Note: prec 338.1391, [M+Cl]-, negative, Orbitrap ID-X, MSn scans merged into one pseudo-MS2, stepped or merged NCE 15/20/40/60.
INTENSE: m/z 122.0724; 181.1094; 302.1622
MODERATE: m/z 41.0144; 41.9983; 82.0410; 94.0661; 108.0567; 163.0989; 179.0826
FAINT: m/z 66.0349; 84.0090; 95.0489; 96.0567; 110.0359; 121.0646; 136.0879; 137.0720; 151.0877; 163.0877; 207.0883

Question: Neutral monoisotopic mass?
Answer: 303.1695
Question: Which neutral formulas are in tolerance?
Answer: C15H21N5O2 (+0.6 ppm), C15H29NOS2 (+2.1 ppm), C12H25ClF3N3 (+2.6 ppm), C10H22ClN9 (+3.4 ppm); 10 CHNOPSFCl formulas within 5 ppm
Question: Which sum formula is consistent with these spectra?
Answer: C15H21N5O2
Question: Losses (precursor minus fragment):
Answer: ClH (hydrogen chloride) to 302.1622
Question: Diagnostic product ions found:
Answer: 41.9983 = cyanate
Question: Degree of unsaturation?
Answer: 8
Question: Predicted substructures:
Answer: amide
Question: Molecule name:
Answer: 3,5-dimethyl-N-{[(2R,5S)-5-(3-methyl-1H-1,2,4-triazol-5-yl)oxolan-2-yl]methyl}-1H-pyrrole-2-carboxamide
Question: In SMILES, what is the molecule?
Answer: n1c(C2CCC(CNC(=O)c3[nH]c(C)cc3C)O2)n[nH]c1C
